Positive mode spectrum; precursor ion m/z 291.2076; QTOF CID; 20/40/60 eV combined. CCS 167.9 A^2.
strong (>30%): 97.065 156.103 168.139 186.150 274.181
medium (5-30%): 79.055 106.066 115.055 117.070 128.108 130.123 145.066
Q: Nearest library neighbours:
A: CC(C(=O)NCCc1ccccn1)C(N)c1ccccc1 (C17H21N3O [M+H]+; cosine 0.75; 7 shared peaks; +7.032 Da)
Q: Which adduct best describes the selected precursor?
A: [M+H]+
Q: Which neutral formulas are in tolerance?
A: C15H31O3P (-2.6 ppm), C17H26N2O2 (+3.1 ppm), C16H31ClO2 (-3.2 ppm), C10H23FN8O (+8.4 ppm); 9 CHNOPSFCl formulas within 10 ppm
Q: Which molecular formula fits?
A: C17H26N2O2
Q: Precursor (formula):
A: C17H27N2O2+
Q: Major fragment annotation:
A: 274.181 C17H24NO2+; 186.150 C10H20NO2+; 156.103 C8H14NO2+
Q: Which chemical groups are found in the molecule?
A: amide; primary amine; benzene ring
Q: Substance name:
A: 3-amino-N,2-dimethyl-N-[(oxan-2-yl)methyl]-3-phenylpropanamide
Q: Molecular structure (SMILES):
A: CC(C(=O)N(C)CC1CCCCO1)C(N)c1ccccc1
